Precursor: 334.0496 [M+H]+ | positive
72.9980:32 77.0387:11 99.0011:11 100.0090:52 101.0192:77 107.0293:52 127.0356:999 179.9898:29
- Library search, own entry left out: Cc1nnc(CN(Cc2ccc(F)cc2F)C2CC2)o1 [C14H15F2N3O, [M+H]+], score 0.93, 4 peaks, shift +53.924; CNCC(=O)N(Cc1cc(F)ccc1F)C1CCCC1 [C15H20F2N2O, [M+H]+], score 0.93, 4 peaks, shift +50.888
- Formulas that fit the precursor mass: C12H13F2N3O2S2 (+1.8 ppm), C10H7N9O3S (+9.2 ppm), C11H21Cl2NO2S2 (+9.8 ppm); 91 CHNOPSFCl formulas within 10 ppm
- State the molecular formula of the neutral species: C12H13F2N3O2S2
- Precursor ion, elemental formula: C12H14F2N3O2S2+
- In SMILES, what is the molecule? CCC(Nc1ncc(S(N)(=O)=O)s1)c1cc(F)ccc1F
- State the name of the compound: 2-{[1-(2,5-difluorophenyl)propyl]amino}-1,3-thiazole-5-sulfonamide
- Instrument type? Bruker timsTOF Pro 2
- CE: 60 eV
- CCS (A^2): 174.2
